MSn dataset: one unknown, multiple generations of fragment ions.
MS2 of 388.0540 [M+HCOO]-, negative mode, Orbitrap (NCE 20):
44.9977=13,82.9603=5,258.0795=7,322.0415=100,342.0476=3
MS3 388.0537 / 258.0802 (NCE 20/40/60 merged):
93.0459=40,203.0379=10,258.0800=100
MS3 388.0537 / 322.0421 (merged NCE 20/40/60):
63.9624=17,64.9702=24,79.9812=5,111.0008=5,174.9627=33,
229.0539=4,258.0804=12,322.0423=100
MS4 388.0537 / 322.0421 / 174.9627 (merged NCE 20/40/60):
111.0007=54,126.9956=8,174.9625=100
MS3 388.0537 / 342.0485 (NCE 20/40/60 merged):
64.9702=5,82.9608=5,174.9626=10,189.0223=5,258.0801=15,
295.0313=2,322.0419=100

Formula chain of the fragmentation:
C15H16ClFN3O4S-, minus CH3FO2 gives C14H13ClN3O2S-, minus C8H9N3 gives C6H4ClO2S-
C15H16ClFN3O4S-, minus CH2O2 gives C14H14ClFN3O2S-
- Formula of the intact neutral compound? C14H15ClFN3O2S
- 2D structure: C1(c2ncc[nH]2)CCCN(S(=O)(=O)c2cc(Cl)ccc2F)C1
